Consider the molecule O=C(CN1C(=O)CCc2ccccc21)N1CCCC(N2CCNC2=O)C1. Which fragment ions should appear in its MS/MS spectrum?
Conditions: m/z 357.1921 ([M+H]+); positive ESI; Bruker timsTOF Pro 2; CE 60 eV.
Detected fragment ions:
strong, 30-100%: 132.081 [C9H10N+]. medium, 5-30%: 84.081 [C5H10N+], 115.055 [C9H7+], 117.058 [C8H7N+], 160.076 [C10H10NO+], 170.129 [C8H16N3O+]. weak, 0-5%: 105.071 [C8H9+], 130.066 [C9H8N+], 131.073 [C9H9N+].
CCS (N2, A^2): 180.9
